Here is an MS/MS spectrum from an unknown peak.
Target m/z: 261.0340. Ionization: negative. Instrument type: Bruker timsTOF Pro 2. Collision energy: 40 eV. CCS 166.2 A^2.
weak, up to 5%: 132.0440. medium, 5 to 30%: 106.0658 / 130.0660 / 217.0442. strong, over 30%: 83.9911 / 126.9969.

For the [M-H]- case the neutral comes to 261.0340 + 1.0073 = 262.0413 Da.
Filtering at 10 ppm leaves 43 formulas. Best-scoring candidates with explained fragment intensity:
C12H10N2O3S +0.2 ppm, 100%
C7H17Cl2N2O2P +3.1 ppm, 95%
C9H11FN2O4S -4.1 ppm, 100%
C7H10F4N2O2S +5.2 ppm, 100%
C5H13ClFN4O3P +5.7 ppm, 100%
Tie-break: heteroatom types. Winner C12H10N2O3S (+0.2 ppm, RDBE 9); runner-up C9H11FN2O4S needs more element kinds.
Given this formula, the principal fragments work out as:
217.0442 C11H9N2OS-, loss of carbon dioxide (CO2)
132.0440 C8H6NO-, loss of C4H3NO2S
126.9969 C4H3N2OS-, loss of C8H6O2
106.0658 C7H8N-, loss of C5HNO3S
83.9911 C3H2NS-, loss of C9H7NO3
Fragment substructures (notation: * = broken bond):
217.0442 *c1cc(NC(=O)c2cscn2)ccc1C
126.9969 *NC(=O)c1cscn1
106.0658 *Nc1ccc(C)c(*)c1
83.9911 *c1cscn1
Formula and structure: C12H10N2O3S; Cc1ccc(NC(=O)c2cscn2)cc1C(=O)O
